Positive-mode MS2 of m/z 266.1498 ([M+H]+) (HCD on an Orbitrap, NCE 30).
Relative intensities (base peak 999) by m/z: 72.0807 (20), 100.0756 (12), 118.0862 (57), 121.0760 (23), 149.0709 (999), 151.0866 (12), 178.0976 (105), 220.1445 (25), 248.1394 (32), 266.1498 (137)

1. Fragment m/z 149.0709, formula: C8H9N2O+
2. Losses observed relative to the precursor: H2O (water) to 248.1394, C4H8O2 (C4H8O2) to 178.0976
3. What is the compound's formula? C13H19N3O3
4. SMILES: C(C)(C)c1ncncc1C(=O)NCC(C)(C)C(=O)O
5. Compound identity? 2,2-dimethyl-3-{[4-(propan-2-yl)pyrimidin-5-yl]formamido}propanoic acid
